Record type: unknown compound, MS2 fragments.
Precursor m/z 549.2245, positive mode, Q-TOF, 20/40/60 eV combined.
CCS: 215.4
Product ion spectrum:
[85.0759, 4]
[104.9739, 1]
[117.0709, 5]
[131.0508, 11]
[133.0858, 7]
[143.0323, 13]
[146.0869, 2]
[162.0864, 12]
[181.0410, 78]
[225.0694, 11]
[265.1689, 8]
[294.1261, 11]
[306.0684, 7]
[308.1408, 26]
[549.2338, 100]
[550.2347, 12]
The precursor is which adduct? [2M+Na]+. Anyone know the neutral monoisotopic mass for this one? 263.1182. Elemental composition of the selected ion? C24H28F2N10NaO2+. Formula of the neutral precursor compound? C12H14FN5O. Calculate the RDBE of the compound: 8. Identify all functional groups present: amide, aniline nitrogen, benzene ring, aryl fluoride. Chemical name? 4-(dimethylamino)-2-fluoro-N-(4-methyl-4H-1,2,4-triazol-3-yl)benzamide. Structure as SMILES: CN(C)c1ccc(C(=O)Nc2nncn2C)c(F)c1.
